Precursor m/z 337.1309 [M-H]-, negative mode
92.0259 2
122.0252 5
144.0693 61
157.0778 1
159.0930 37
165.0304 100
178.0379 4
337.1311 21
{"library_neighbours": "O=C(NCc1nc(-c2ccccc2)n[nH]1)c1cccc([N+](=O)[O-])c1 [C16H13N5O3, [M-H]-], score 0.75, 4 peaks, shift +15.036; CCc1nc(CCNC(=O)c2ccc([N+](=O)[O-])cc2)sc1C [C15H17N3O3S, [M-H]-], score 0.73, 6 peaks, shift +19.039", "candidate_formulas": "C18H18N4O3 (+0.8 ppm), C18H26O2S2 (+2.2 ppm), C15H19FN4O4 (-2.5 ppm), C15H22ClF3N2O (+2.7 ppm), C9H23N8O2PS (-6.1 ppm); 56 CHNOPSFCl formulas within 10 ppm", "formula": "C18H18N4O3", "fragments": "178.0379 C8H6N2O3-; 165.0304 C7H5N2O3-; 159.0930 C10H11N2-; 144.0693 C9H8N2-; 122.0252 C6H4NO2-", "smiles": "Cc1ccc2c(c1)nc(CCNC(=O)c1ccc([N+](=O)[O-])cc1)n2C", "instrument": "Bruker timsTOF Pro 2", "collision_energy": "20/40/60 eV combined", "ccs": "186.3"}
